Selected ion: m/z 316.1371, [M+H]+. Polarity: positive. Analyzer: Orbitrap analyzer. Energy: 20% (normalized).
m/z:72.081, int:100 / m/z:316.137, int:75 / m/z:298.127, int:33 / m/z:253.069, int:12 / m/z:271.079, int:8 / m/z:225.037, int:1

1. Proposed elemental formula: C18H21NO2S
2. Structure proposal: CN(C)CCOc1cccc2c1Sc1ccccc1CC2O
